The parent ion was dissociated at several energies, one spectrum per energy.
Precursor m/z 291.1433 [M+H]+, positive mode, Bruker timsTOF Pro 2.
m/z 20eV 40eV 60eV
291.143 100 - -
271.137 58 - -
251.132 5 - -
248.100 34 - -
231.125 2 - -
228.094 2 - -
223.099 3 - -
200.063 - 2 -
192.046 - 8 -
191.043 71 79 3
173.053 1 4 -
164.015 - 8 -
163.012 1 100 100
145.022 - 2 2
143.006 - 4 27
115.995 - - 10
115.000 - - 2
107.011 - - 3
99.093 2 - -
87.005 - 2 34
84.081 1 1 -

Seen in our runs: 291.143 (C12H18F3N4O+) tops the low-energy scan, 163.012 (C5H2F3N2O+) tops the high-energy scan.
{"fragments": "271.137 C12H17F2N4O+, 248.100 C10H13F3N3O+, 191.043 C7H6F3N2O+, 163.012 C5H2F3N2O+, 143.006 C5HF2N2O+", "formula": "C12H17F3N4O", "smiles": "CCn1ncc(C(=O)N2CCCNCC2)c1C(F)(F)F"}
